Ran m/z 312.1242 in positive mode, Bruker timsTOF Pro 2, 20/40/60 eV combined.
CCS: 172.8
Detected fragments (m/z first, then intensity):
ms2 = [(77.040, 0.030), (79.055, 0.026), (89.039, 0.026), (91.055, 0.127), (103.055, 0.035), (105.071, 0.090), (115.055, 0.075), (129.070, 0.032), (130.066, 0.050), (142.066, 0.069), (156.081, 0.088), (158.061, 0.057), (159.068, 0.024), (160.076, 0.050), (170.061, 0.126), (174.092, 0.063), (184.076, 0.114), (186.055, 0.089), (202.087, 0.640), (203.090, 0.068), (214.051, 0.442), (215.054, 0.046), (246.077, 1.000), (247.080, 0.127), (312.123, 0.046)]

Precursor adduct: [M+H]+
Which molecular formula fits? C18H17NO4
Give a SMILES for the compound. COC(=O)c1ccc(N2C(=O)C3C4C=CC(C4)C3C2=O)c(C)c1
